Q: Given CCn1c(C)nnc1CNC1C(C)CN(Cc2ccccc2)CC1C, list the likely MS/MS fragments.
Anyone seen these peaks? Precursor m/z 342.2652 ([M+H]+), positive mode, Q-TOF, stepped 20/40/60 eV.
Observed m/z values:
add_peak(84.056, 8) = C3H6N3+
add_peak(91.055, 87) = C7H7+
add_peak(112.087, 29) = C5H10N3+
add_peak(131.086, 3) = C10H11+
add_peak(160.113, 63) = C11H14N+
add_peak(202.159, 33) = C14H20N+
add_peak(231.186, 60) = C15H23N2+
add_peak(342.266, 100) = C20H32N5+
